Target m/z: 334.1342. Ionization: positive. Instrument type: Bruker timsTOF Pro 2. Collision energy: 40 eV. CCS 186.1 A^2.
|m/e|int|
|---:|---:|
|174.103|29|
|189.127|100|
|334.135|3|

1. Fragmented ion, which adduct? [M+H]+
2. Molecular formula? C15H19N5O2S
3. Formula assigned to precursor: C15H20N5O2S+
4. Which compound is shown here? N-(2-tert-butyl-1H-1,3-benzodiazol-5-yl)-1-methyl-1H-pyrazole-4-sulfonamide
5. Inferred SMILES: Cn1cc(S(=O)(=O)Nc2ccc3[nH]c(C(C)(C)C)nc3c2)cn1
